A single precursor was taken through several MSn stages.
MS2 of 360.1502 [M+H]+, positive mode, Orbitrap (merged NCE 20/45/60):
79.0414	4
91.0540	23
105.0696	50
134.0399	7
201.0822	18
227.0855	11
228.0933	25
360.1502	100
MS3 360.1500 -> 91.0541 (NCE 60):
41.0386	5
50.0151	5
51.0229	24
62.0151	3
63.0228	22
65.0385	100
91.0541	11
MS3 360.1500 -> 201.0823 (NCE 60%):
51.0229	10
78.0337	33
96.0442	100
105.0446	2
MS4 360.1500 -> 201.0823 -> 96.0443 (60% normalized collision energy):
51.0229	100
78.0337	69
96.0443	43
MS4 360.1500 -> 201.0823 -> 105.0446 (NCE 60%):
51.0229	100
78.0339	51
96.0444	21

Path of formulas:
C22H19FN3O+ -(C15H12FN3O)-> C7H7+
- Which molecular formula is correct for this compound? C22H18FN3O
- Write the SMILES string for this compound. c1cc(-c2nc3ccccn3c2NC(=O)CCc2ccccc2)ccc1F
- Any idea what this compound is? N-[2-(4-fluorophenyl)imidazo[1,2-a]pyridin-3-yl]-3-phenylpropanamide
